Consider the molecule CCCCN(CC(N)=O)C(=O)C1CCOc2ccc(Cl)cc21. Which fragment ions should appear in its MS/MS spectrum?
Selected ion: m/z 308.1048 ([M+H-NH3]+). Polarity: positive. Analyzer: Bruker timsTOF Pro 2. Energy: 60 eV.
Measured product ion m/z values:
WEAK (below 5%) | 111.0001,102.0469
MEDIUM (5-30%) | 167.0263,131.0498,77.0387
STRONG (above 30% of base peak) | 139.0316,132.0575,103.0549
CCS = 168.1
